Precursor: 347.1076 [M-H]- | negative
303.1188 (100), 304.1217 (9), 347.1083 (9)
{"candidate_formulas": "C17H20N2O4S (+1.4 ppm), C15H22F2N2OS2 (+2.1 ppm), C16H25ClO4S (-3.8 ppm), C11H22F2N2O6S (-5.1 ppm), C17H17FN2O5 (+7.8 ppm); 92 CHNOPSFCl formulas within 10 ppm", "formula": "C17H20N2O4S", "fragments": "303.1188 C16H19N2O2S-", "smiles": "COc1ccc(C2CCCN2Cc2nc(C(=O)O)cs2)cc1OC", "instrument": "Bruker timsTOF Pro 2", "collision_energy": "20 eV", "ccs": "185.4"}
